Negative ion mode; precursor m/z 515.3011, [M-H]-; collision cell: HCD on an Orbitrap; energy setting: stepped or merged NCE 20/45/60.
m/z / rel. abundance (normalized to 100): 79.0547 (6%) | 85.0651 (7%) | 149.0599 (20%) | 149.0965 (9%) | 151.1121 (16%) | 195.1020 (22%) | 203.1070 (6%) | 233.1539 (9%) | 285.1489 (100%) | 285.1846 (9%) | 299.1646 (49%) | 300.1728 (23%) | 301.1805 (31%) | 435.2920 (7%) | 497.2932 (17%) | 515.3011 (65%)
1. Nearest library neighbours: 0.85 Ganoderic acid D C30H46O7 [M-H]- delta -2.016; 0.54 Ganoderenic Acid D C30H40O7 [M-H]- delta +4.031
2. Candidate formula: C30H44O7
3. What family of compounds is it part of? Lipids and lipid-like molecules > Prenol lipids > Triterpenoids
4. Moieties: carboxylic acid; ketone; alcohol; steroid-type tetracycle
5. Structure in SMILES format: CC(CC(=O)CC(C)C1CC(O)C2(C)C3=C(C(=O)CC12C)C1(C)CCC(=O)C(C)(C)C1CC3O)C(=O)O
6. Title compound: Ganoderic acid A
